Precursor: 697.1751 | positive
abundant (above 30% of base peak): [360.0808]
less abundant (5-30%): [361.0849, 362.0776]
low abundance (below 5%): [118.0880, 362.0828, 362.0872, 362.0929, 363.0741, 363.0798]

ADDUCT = [2M+Na]+
FORMULA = C15H19N3O2S2
GROUPS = amide; methoxy; tertiary amine; piperazine; thiophene; thiazole
SMILES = COCc1nc(C(=O)N2CCN(Cc3cccs3)CC2)cs1
INSTRUMENT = Bruker timsTOF Pro 2
COLLISION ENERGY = 20 eV
CCS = 272.1
